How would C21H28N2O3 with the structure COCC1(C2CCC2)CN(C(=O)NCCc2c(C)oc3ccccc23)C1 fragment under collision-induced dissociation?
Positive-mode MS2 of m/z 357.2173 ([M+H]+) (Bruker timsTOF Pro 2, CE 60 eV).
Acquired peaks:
| m/z | rel. int. |
|---|---|
| 77.0395 | 49 |
| 79.0550 | 64 |
| 81.0703 | 6 |
| 91.0553 | 100 |
| 93.0703 | 11 |
| 94.0660 | 7 |
| 95.0862 | 13 |
| 96.0816 | 7 |
| 103.0553 | 9 |
| 105.0705 | 17 |
| 115.0547 | 24 |
| 116.0623 | 24 |
| 117.0704 | 8 |
| 129.0703 | 14 |
| 131.0498 | 26 |
| 131.0867 | 44 |
| 141.0705 | 21 |
| 144.0580 | 35 |
| 159.0816 | 26 |
